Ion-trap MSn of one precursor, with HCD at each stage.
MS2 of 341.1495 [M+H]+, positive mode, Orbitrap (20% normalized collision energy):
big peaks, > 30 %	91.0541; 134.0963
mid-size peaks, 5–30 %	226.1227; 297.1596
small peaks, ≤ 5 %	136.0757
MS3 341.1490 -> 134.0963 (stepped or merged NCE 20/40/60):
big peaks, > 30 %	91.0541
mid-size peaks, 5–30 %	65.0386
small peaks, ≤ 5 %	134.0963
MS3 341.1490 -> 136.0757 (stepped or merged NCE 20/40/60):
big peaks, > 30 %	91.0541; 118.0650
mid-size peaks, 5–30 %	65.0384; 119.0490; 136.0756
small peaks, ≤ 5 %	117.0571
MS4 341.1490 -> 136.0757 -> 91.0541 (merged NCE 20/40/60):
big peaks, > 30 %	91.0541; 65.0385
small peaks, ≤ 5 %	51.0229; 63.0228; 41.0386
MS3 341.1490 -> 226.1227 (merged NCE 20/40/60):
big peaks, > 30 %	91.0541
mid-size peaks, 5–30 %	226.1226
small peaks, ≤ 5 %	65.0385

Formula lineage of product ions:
C19H21N2O4+ -(C10H9NO4)-> C9H12N+
C19H21N2O4+ -(C11H11NO3)-> C8H10NO+ -(CH3NO)-> C7H7+
What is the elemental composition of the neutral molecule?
C19H20N2O4
Chemical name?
[1-(2-oxo-2-phenyl-ethylcarbamoyl)-ethyl]-carbamic acid benzyl ester
Output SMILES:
CC(NC(=O)OCc1ccccc1)C(=O)NCC(=O)c1ccccc1
